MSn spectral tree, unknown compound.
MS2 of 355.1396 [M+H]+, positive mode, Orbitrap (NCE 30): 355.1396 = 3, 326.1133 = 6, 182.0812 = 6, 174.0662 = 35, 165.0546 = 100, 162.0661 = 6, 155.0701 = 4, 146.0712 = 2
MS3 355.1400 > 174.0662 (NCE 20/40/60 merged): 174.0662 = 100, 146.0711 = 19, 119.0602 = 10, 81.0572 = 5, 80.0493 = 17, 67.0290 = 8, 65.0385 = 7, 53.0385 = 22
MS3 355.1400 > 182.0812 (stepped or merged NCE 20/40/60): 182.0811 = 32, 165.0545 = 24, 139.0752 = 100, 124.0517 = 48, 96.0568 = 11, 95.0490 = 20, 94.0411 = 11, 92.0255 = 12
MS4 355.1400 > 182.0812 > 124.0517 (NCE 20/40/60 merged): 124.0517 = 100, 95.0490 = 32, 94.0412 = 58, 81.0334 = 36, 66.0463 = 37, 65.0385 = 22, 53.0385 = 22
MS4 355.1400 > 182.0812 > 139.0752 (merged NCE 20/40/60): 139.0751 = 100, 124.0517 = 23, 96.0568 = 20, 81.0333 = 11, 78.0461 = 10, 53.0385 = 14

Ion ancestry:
C18H19N4O4+ -(C9H11NO3)-> C9H8N3O+
C18H19N4O4+ -(C9H7N3O)-> C9H12NO3+ -(C2H4NO)-> C7H8O2+
C18H19N4O4+ -(C9H7N3O)-> C9H12NO3+ -(CHNO)-> C8H11O2+
1. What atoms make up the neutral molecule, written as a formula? C18H18N4O4
2. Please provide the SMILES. COc1cc(OC)cc(C(=O)N2CCc3nc4cc[nH]n4c(=O)c3C2)c1
